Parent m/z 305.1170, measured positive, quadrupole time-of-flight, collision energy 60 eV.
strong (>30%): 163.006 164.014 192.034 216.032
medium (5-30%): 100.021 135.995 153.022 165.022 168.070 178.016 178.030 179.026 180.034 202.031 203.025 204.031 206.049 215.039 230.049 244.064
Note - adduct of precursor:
[M+H]+
Formula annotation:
C15H17ClN4O
SMILES:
NC(=O)CC1CCN(c2ccc3cc(Cl)cnc3n2)CC1
